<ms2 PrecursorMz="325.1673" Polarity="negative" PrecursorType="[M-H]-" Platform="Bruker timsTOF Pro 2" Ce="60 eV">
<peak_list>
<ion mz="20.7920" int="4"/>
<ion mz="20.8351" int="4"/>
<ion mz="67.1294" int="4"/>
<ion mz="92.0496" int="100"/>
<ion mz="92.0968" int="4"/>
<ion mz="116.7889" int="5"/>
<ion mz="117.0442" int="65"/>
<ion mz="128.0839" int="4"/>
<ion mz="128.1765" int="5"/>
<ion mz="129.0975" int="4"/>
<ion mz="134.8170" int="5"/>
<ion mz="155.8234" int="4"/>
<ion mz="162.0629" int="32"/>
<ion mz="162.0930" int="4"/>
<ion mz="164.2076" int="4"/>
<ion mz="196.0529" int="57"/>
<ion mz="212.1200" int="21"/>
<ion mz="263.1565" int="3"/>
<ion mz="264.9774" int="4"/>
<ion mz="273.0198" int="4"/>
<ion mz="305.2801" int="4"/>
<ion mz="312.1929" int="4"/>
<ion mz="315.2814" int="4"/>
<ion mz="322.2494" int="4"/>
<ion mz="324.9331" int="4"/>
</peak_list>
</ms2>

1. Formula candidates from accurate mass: C18H22N4O2 (+0.9 ppm), C15H31FO2S2 (-1.1 ppm), C16H21F3N4 (+8.4 ppm); 33 CHNOPSFCl formulas within 10 ppm
2. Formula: C18H22N4O2
3. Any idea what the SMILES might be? Cc1c(C2CC2)nn(-c2ccccc2)c1NC(=O)N1CCOCC1
